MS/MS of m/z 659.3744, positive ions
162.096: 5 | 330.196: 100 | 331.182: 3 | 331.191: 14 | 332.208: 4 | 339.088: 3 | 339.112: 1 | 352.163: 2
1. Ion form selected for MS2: [2M+H]+
2. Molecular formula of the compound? C17H23N5O2
3. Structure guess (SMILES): n1nccn1CC1(O)CCN(C(=O)c2cccn2C2CCCC2)C1
4. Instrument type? Bruker timsTOF Pro 2
5. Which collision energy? 20 eV
